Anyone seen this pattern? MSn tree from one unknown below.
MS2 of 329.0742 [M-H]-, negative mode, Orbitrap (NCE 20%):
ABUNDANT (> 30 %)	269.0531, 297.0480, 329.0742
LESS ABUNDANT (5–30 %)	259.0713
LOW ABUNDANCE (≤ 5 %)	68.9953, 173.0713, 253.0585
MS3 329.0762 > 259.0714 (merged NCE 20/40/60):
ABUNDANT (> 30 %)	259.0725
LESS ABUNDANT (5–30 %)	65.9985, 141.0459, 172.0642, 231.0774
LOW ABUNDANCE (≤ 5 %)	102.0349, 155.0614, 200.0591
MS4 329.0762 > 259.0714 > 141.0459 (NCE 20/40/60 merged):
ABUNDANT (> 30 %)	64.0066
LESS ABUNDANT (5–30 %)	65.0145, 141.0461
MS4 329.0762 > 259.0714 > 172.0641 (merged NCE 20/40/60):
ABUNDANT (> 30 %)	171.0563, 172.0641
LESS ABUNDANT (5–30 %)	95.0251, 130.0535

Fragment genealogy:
C14H12F3N2O4- -(CHF3)-> C13H11N2O4- -(C4H6O4)-> C9H5N2-
C14H12F3N2O4- -(CHF3)-> C13H11N2O4- -(C3H3O3)-> C10H8N2O-
{"formula": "C14H13F3N2O4", "class": "Azoles / Pyrazoles", "smiles": "COC(=O)C(O)(c1c(C)[nH]n(-c2ccccc2)c1=O)C(F)(F)F", "name": "methyl 3,3,3-trifluoro-2-hydroxy-2-(5-methyl-3-oxo-2-phenyl-2,3-dihydro-1H-pyrazol-4-yl)propanoate"}
